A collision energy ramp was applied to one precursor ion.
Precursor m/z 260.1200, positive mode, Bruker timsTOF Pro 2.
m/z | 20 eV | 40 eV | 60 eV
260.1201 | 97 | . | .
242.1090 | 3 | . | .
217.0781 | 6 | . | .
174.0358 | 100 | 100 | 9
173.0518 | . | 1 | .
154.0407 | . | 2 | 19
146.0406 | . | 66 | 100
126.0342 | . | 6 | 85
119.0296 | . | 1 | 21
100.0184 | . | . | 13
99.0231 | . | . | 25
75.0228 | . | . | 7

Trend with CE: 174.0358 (C10H5FNO+) dominant early, 146.0406 (C9H5FN+) dominant late.
Question: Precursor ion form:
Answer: [M+H]+
Question: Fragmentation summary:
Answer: 174.0358 C10H5FNO+; 146.0406 C9H5FN+; 126.0342 C9H4N+
Question: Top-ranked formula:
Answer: C14H14FN3O
Question: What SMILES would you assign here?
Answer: O=C(c1cc(F)cc2cccnc12)N1CCNCC1
Question: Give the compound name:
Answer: 6-fluoro-8-(piperazine-1-carbonyl)quinoline
